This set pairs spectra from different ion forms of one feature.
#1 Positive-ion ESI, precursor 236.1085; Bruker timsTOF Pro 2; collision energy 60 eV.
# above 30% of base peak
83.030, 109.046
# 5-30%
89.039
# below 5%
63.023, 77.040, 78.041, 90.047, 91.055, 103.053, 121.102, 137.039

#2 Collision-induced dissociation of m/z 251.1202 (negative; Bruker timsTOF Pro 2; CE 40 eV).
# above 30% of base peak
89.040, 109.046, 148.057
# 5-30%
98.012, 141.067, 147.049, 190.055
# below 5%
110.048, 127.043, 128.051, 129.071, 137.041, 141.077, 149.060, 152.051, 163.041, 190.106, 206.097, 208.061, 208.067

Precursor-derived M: 252.1278 from 236.1085 as [M+H-NH3]+; 252.1275 from 251.1202 as [M-H]-.
Anyone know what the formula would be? C13H17FN2O2
Which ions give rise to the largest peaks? from the [M-H]- precursor, 148.057 C9H7FN-; 147.049 C9H6FN-; 109.046 C7H6F-; 98.012 C3H2N2O2-; 89.040 C7H5-
Tentative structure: Cc1cc(F)cc(C(=O)NC(C(N)=O)C(C)C)c1
